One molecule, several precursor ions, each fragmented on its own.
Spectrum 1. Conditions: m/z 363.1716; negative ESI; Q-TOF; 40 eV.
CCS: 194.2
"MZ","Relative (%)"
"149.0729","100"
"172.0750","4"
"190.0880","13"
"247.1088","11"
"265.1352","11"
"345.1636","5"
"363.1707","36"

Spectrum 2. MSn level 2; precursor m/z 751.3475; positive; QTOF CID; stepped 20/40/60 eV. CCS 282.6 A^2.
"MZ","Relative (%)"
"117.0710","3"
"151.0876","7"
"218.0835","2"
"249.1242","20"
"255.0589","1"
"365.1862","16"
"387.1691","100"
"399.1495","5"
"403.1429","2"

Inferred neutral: 364.1789 from 363.1716 as [M-H]-, 364.1791 from 751.3475 as [2M+Na]+
formula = C22H24N2O3
fragments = from the [2M+Na]+ precursor, 387.1691 C22H24N2NaO3+, 151.0876 C8H11N2O+
smiles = CN(C(=O)c1cccc(NC(=O)C2CCCO2)c1)C1CCc2ccccc21
